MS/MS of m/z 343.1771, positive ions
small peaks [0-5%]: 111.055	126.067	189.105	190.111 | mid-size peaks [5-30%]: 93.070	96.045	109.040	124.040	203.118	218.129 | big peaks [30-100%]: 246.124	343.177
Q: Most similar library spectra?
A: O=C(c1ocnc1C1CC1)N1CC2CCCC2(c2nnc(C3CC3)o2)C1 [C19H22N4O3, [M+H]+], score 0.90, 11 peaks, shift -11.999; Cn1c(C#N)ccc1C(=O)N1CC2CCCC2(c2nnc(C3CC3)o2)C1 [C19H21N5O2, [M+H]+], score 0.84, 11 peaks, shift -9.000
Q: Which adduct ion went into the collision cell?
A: [M+H]+
Q: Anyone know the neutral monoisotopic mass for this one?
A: 342.1692
Q: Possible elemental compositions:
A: C11H28ClN6O2P (-0.5 ppm), C18H22N4O3 (+1.8 ppm), C12H24F2N4O5 (-4.8 ppm), C15H28F2O4S (+6.4 ppm), C16H21F3N4O (+9.0 ppm); 48 CHNOPSFCl formulas within 10 ppm
Q: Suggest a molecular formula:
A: C18H22N4O3
Q: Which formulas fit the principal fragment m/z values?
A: 246.124 C13H16N3O2+, 218.129 C12H16N3O+, 203.118 C12H15N2O+, 124.040 C6H6NO2+, 96.045 C5H6NO+
Q: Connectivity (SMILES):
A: Cc1nc(C)c(C(=O)N2CC3CCCC3(c3nnc(C4CC4)o3)C2)o1
Q: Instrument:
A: Bruker timsTOF Pro 2
Q: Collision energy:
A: stepped 20/40/60 eV
Q: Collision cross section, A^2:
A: 183.4
